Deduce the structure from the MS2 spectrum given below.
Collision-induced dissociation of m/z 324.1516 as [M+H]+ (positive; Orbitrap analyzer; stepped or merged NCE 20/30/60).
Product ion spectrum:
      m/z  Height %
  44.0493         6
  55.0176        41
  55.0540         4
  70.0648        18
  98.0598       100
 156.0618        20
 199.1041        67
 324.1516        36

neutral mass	323.1445
precursor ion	C16H20F2N3O2+
fragments	199.1041 C10H13F2N2+; 156.0618 C8H8F2N+; 98.0598 C5H8NO+; 70.0648 C4H8N+; 55.0540 C4H7+; 55.0176 C3H3O+; 44.0493 C2H6N+
formula	C16H19F2N3O2
rdbe	8
groups	amide; lactam; aniline nitrogen; benzene ring; piperazine; aryl fluoride
smiles	O=C1CCCC(C(=O)N2CCN(c3cccc(F)c3F)CC2)N1
